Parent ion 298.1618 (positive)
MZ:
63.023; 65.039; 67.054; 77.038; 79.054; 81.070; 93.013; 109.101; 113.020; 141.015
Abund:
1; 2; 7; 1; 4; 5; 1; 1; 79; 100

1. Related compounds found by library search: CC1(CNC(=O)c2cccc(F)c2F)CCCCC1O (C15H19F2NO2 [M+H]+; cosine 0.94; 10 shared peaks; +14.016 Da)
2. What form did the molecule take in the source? [M+H]+
3. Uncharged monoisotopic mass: 297.1540
4. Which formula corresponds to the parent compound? C16H21F2NO2
5. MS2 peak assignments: 141.015 C7H3F2O+, 113.020 C6H3F2+, 81.070 C6H9+, 79.054 C6H7+, 67.054 C5H7+
6. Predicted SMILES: C(CC1(CNC(=O)c2cc(F)ccc2F)CCCC1)OC
7. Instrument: Bruker timsTOF Pro 2
8. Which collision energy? 60 eV
9. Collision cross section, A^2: 165.1
